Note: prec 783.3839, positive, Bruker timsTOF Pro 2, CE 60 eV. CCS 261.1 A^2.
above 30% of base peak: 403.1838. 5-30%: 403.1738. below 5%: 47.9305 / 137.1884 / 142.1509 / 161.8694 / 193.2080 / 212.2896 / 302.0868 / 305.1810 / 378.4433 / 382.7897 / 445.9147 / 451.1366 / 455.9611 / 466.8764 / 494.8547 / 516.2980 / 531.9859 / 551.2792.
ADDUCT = [2M+Na]+
FORMULA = C20H24N6O2
